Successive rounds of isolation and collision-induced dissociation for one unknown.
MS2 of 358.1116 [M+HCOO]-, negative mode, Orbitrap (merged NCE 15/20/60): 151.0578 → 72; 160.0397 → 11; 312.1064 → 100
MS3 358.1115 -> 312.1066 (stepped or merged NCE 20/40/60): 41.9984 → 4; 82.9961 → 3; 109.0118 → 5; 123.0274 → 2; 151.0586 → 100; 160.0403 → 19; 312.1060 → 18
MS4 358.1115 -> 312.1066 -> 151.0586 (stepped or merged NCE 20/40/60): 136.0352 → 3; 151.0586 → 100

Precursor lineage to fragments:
C19H20NO4S- -(CH2O2)-> C18H18NO2S- -(C9H7NO2)-> C9H11S-
formula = C18H19NO2S
smiles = s1cc(C(=O)Nc2cccc(C(C)=O)c2)c2c1CC(C)CC2
